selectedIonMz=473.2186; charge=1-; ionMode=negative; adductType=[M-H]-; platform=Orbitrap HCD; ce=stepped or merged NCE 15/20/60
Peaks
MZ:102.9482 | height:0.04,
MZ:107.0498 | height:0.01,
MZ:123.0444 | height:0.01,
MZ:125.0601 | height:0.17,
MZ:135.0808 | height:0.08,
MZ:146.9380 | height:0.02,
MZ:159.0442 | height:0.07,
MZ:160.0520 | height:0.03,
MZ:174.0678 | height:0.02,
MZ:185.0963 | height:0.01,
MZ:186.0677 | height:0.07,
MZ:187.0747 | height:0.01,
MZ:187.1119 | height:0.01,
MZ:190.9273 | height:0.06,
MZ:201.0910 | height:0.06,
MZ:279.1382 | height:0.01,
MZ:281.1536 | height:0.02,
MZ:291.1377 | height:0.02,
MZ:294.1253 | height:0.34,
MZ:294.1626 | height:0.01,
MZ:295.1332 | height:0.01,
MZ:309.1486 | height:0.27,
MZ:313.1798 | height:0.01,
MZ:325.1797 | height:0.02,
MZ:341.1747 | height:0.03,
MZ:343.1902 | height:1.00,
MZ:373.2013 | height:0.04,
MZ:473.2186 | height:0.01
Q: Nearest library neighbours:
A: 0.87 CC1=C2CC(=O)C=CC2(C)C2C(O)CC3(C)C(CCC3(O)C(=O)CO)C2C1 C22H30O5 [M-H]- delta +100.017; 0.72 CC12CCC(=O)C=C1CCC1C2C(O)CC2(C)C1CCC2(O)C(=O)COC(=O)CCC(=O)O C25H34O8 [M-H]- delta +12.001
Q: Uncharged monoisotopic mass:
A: 474.2254
Q: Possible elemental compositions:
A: C26H34O8 (+1.1 ppm), C28H31FN4S (+1.1 ppm), C19H35Cl2F3N6 (+1.4 ppm), C18H29F3N10S (+2.0 ppm), C20H35N4O7P (+3.2 ppm); 98 CHNOPSFCl formulas within 5 ppm
Q: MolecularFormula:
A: C26H34O8
Q: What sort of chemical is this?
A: Lipids and lipid-like molecules > Steroids and steroid derivatives > Pregnane steroids
Q: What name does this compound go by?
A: Methylprednisolone hemisuccinate
Q: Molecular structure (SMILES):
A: CC1CC2C(C(O)CC3(C)C2CCC3(O)C(=O)COC(=O)CCC(=O)O)C2(C)C=CC(=O)C=C12
